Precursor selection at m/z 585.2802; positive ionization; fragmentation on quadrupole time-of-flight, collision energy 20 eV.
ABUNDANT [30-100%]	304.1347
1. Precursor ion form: [2M+Na]+
2. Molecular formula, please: C15H23NO2S
